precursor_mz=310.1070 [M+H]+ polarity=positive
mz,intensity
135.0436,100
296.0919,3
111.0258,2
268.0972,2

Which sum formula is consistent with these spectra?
C18H15NO4
What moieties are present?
ester, methoxy, benzene ring, pyridine
Tentative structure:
COc1ccc(C(=O)Oc2cc(=O)n(C)c3ccccc23)cc1
Molecule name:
1-methyl-2-oxo-1,2-dihydro-4-quinolinyl 4-methoxybenzoate
MS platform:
Orbitrap ID-X
CE:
NCE 30%
